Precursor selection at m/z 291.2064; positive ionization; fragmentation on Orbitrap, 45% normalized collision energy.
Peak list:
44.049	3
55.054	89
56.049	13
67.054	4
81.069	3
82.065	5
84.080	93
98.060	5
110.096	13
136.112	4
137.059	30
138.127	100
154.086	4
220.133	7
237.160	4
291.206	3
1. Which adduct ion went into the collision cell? [M+H]+
2. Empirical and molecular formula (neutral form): C17H26N2O2
3. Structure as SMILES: CC(C)c1ccoc1C(=O)NC1CCN(CC2CC2)CC1
